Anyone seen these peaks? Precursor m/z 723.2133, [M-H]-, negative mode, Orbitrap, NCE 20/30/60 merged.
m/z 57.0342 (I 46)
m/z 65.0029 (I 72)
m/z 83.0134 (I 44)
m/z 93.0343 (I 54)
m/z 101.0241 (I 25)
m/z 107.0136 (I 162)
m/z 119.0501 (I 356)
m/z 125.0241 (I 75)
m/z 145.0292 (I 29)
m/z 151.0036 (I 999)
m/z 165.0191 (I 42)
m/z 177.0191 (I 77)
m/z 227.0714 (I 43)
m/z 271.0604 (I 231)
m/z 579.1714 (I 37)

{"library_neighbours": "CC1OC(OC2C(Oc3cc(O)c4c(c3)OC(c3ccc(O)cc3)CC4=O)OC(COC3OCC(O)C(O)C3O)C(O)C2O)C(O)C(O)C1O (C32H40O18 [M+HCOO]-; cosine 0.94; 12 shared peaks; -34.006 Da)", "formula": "C33H40O18", "fragments": "271.0604 C15H11O5-; 151.0036 C7H3O4-; 119.0501 C8H7O-", "rdbe": "14", "class": "Flavonoid glycosides", "np_class": "Shikimates and Phenylpropanoids / Flavonoids", "name": "Melitidin", "smiles": "CC1OC(OC2C(Oc3cc(O)c4c(c3)OC(c3ccc(O)cc3)CC4=O)OC(COC(=O)CC(C)(O)CC(=O)O)C(O)C2O)C(O)C(O)C1O", "reported_from": "Citrus reticulata, Citrus deliciosa"}
